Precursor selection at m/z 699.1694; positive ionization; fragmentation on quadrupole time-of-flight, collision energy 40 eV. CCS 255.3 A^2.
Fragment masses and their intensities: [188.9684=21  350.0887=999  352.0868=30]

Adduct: [2M+H]+
Neutral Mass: 349.0806
Formula: C17H19NO3S2
Rdbe: 9
Name: 3-benzyl-1-(5-methanesulfonylthiophene-3-carbonyl)pyrrolidine
Smiles: c1(C(=O)N2CCC(Cc3ccccc3)C2)csc(S(C)(=O)=O)c1
